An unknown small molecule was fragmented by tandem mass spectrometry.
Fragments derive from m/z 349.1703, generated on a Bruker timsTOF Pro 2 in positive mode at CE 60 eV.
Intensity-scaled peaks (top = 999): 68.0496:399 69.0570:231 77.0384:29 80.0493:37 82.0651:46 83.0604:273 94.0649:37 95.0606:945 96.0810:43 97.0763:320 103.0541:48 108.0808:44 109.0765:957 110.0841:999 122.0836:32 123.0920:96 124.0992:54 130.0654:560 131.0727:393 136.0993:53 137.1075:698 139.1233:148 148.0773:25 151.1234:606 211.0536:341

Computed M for [M+H]+: 349.1703 - 1.0073 = 348.1630
My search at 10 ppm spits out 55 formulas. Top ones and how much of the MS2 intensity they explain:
C25H20N2 +1.1 ppm, 100%
C17H21F5N2 +1.5 ppm, 100%
C17H24N4O2S +2.9 ppm, 100%
Fragment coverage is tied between C17H24N4O2S and C25H20N2; the assignment is C17H24N4O2S (+2.9 ppm, RDBE 8).
Peak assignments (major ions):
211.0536 C9H11N2O2S+, loss of C8H14N2
151.1234 C9H15N2+, loss of C8H10N2O2S
139.1233 C8H15N2+, loss of C9H10N2O2S
137.1075 C8H13N2+, loss of C9H12N2O2S
131.0727 C9H9N+, loss of C8H16N3O2S
130.0654 C9H8N+, loss of C8H17N3O2S
97.0763 C5H9N2+, loss of C12H16N2O2S
95.0606 C5H7N2+, loss of C12H18N2O2S
83.0604 C4H7N2+, loss of C13H18N2O2S
Give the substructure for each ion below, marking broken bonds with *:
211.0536 *CN1CCc2cc(S(N)(=O)=O)ccc21
151.1234 *Cc1cn(C)nc1C(C)(C)C
139.1233 *c1cn(C)nc1C(C)(C)C
137.1075 *c1cn(C)nc1C(C)(C)C
We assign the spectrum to 1-[(3-tert-butyl-1-methyl-1H-pyrazol-4-yl)methyl]-2,3-dihydro-1H-indole-5-sulfonamide, formula C17H24N4O2S, SMILES Cn1cc(CN2CCc3cc(S(N)(=O)=O)ccc32)c(C(C)(C)C)n1.
